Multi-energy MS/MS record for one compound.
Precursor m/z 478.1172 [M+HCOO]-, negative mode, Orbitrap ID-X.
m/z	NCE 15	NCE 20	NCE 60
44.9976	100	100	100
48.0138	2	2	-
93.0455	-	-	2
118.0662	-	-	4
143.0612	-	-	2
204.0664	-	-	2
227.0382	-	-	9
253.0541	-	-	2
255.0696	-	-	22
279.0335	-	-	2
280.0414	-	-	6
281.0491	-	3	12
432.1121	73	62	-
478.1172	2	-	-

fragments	432.1121 C24H19ClN3O3-, 281.0491 C16H10ClN2O-, 255.0696 C15H12ClN2-, 44.9976 CHO2-
formula	C24H20ClN3O3
smiles	O=C(CCc1c(-c2ccc(Cl)cc2)nc2ccccn12)NCc1ccc2c(c1)OCO2
name	N-[(2H-1,3-BENZODIOXOL-5-YL)METHYL]-3-[2-(4-CHLOROPHENYL)IMIDAZO[1,2-A]PYRIDIN-3-YL]PROPANAMIDE
